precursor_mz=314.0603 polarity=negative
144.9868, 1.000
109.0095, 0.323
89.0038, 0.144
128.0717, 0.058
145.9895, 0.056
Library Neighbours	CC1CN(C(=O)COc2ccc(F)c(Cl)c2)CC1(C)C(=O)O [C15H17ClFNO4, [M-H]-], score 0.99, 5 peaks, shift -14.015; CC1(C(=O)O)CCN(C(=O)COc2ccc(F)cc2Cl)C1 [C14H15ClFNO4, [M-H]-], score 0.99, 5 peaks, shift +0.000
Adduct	[M-H]-
Formula	C14H15ClFNO4
Smiles	C1CCN(C(=O)COc2ccc(F)c(Cl)c2)CC1C(=O)O
Name	1-[2-(3-chloro-4-fluorophenoxy)acetyl]piperidine-3-carboxylic acid
Instrument	Bruker timsTOF Pro 2
Collision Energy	60 eV
Ccs	169.4
